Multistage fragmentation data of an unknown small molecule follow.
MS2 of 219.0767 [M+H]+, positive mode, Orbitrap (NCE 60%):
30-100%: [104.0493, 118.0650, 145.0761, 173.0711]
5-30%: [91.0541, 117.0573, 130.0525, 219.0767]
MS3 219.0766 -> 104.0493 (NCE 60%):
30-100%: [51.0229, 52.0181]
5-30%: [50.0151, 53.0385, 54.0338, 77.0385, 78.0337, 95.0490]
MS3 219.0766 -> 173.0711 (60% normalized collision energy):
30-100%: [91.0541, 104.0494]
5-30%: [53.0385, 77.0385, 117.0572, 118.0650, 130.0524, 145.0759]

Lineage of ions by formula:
C11H11N2O3+ -(CH2O2)-> C10H9N2O+
{"formula": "C11H10N2O3", "smiles": "c12nc(C)ccc1c(=O)c(C(=O)O)cn2C", "name": "1,7-dimethyl-4-oxo-1,4-dihydro-1,8-naphthyridine-3-carboxylic acid"}
